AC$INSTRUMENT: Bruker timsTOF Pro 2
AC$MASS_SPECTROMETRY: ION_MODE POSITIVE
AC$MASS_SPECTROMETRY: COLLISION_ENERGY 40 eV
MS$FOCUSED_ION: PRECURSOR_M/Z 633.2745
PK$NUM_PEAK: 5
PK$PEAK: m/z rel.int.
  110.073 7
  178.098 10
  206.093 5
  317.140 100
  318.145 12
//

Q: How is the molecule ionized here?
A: [2M+H]+
Q: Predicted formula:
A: C16H17FN4O2
Q: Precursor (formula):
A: C32H35F2N8O4+
Q: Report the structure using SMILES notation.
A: Cn1cc(N2CC(C(=O)Nc3cccc(F)c3)CCC2=O)cn1
Q: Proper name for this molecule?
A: N-(3-fluorophenyl)-1-(1-methyl-1H-pyrazol-4-yl)-6-oxopiperidine-3-carboxamide
